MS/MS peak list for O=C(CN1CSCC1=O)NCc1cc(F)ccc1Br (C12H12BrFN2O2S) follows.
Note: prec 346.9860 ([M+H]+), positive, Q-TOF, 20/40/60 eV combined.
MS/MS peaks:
small (≤ 5 %) at m/z 107.030 108.035 145.011 145.020 215.981.
medium (5–30 %) at m/z 186.955.
large (> 30 %) at m/z 88.022 116.017 144.012.
CCS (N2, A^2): 167.9
